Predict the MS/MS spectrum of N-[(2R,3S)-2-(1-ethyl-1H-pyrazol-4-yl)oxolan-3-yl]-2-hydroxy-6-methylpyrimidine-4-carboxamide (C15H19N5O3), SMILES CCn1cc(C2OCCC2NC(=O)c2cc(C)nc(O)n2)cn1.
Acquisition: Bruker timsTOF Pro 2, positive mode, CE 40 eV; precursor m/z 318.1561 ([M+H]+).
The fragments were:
Large (over 30%): [109.076 [C6H9N2+], 81.045 [C4H5N2+]]
Medium (5 to 30%): [219.125, 204.077 [C10H10N3O2+], 190.098 [C10H12N3O+], 178.060 [C8H8N3O2+], 137.072 [C7H9N2O+], 119.061 [C7H7N2+], 109.040 [C5H5N2O+]]
Small (up to 5%): [176.118 [C10H14N3+], 174.068 [C9H8N3O+], 165.102 [C9H13N2O+], 164.083 [C8H10N3O+], 147.092 [C9H11N2+], 135.094]
